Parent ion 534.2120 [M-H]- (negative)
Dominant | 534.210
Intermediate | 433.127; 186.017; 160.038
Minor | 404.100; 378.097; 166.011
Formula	C29H28F3N5O2
Fragments	186.017 C8H3F3NO-; 166.011 C8H2F2NO-; 160.038 C7H5F3N-
Smiles	Cc1ccc(C(=O)Nc2cccc(C(F)(F)F)c2)cc1-c1ccc2nc(NCCN3CCOCC3)ncc2c1
Name	AMG-47a
Instrument	Orbitrap ID-X
Collision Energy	NCE 20/60 merged
